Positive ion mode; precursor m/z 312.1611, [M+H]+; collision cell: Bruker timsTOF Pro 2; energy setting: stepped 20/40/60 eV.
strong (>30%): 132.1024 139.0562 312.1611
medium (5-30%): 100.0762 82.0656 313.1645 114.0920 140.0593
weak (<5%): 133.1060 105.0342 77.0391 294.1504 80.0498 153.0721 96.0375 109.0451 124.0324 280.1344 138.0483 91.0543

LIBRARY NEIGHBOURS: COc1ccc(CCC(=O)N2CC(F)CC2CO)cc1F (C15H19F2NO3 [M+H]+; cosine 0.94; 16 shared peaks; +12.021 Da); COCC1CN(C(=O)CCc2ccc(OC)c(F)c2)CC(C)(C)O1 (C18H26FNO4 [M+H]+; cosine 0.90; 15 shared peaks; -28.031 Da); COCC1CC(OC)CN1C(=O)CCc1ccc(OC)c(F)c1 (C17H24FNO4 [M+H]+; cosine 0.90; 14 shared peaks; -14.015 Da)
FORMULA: C16H22FNO4
DIAGNOSTIC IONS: 109.0451 = fluorobenzyl; 77.0391 = phenyl
GROUPS: amide; alcohol; methoxy; benzene ring; pyrrolidine; aryl fluoride
SMILES: COc1ccc(CCC(=O)N2CC(OC)CC2CO)cc1F
NAME: 3-(3-fluoro-4-methoxyphenyl)-1-[(2S,4R)-2-(hydroxymethyl)-4-methoxypyrrolidin-1-yl]propan-1-one
